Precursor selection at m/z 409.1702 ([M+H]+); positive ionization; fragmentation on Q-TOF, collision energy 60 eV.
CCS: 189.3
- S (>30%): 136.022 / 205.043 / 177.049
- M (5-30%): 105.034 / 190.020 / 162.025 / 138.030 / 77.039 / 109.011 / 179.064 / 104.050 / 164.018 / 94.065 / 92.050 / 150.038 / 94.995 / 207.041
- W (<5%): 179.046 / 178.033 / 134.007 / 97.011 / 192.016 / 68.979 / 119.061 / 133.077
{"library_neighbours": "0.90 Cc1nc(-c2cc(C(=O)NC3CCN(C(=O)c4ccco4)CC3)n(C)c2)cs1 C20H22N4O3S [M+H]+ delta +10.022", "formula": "C22H24N4O2S", "rdbe": "13", "smiles": "Cc1nc(-c2cc(C(=O)NC3CCN(C(=O)c4ccccc4)CC3)n(C)c2)cs1"}
